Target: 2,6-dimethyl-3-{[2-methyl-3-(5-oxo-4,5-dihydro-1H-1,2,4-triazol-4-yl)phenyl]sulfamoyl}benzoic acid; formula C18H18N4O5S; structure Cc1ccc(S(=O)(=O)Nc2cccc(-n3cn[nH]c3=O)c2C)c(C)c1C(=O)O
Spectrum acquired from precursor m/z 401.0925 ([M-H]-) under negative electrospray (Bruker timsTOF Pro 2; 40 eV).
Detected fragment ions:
145.0648 100
169.0330 8
189.0781 47
314.0963 13
315.0893 4
CCS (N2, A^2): 194.1
